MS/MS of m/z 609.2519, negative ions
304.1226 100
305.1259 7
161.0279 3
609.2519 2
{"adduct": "[2M-H]-", "neutral_mass": "305.1297", "formula": "C13H23NO5S", "smiles": "CC(C)(C)S(=O)(=O)CC(=O)N1CCC(CC(=O)O)CC1", "instrument": "Bruker timsTOF Pro 2", "collision_energy": "20 eV", "ccs": "242.9"}
